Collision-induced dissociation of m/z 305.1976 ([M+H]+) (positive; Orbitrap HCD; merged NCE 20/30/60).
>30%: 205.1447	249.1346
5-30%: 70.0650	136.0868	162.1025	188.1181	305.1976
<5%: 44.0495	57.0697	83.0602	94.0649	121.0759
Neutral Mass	304.1899
Formula	C16H24N4O2
Groups	carbamate; piperazine
Smiles	CC(C)(C)OC(=O)N1CCN(c2ccc(C3CC3)nn2)CC1
Name	Tert-butyl 4-(6-cyclopropylpyridazin-3-yl)piperazine-1-carboxylate
